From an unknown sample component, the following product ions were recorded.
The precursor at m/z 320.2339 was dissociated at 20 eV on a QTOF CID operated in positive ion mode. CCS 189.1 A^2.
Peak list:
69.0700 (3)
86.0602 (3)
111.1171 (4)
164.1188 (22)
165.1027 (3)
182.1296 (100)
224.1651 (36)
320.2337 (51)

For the [M+H]+ case the neutral comes to 320.2339 - 1.0073 = 319.2266 Da.
10 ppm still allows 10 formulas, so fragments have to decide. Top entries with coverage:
C15H30FN3O3 -1.6 ppm, 6%
C18H29N3O2 +2.0 ppm, 100%
C11H26FN9O +6.9 ppm, 64%
Preferred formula C18H29N3O2 -- +2.0 ppm, RDBE 6, strongest fragment support.
Fragment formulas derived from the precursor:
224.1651 C13H22NO2+, loss of C5H8N2
182.1296 C9H16N3O+, loss of C9H14O
165.1027 C9H13N2O+, loss of C9H17NO
164.1188 C9H14N3+, loss of C9H16O2
111.1171 C8H15+, loss of C10H15N3O2
Annotation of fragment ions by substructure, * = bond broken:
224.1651 *C1OCCC1NC(=O)C1CC(C(C)(C)C)C1
182.1296 *NC1CCOC1c1cn(C)nc1C
165.1027 *C1CCOC1c1cn(C)nc1C
111.1171 *C1CC(C(C)(C)C)C1
Final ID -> Cc1nn(C)cc1C1OCCC1NC(=O)C1CC(C(C)(C)C)C1 | C18H29N3O2
